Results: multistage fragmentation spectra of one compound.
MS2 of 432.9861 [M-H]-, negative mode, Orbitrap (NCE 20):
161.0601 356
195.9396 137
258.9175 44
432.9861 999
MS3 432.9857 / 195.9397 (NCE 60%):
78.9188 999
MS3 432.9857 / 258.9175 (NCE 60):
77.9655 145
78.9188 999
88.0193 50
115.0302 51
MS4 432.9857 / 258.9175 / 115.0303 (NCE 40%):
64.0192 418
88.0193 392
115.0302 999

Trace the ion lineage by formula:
C18H14BrN2O4S-, minus C11H10O2 gives C7H4BrN2O2S-
formula	C18H15BrN2O4S
smiles	S(=O)(=O)(NC(=O)C1COc2cc(C)c(C)cc21)c1cc(Br)cc(C#N)c1
